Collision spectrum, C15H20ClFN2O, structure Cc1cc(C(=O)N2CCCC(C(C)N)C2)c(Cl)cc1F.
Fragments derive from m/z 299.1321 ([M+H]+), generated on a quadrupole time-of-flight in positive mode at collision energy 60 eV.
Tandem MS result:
> 30 % at m/z 143.0064 [C7H5ClF+]	171.0025 [C8H5ClFO+].
5–30 % at m/z 107.0297 [C7H4F+]	108.0376 [C7H5F+]	116.9908.
≤ 5 % at m/z 83.0298.
Collision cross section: 167.3
